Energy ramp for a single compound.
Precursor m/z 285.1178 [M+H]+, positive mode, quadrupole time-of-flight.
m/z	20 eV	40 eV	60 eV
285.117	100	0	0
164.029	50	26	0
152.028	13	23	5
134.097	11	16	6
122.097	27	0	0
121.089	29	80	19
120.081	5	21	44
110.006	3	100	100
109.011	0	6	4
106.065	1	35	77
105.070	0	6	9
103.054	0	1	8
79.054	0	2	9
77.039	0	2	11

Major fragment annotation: 164.029 C7H6N3S+, 152.028 C6H6N3S+, 134.097 C9H12N+, 122.097 C8H12N+, 121.089 C8H11N+, 120.081 C8H10N+, 106.065 C7H8N+, 77.039 C6H5+. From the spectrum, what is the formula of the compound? C15H16N4S. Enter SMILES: Cc1ccc(C)c(NCc2nc(-c3cccs3)n[nH]2)c1.
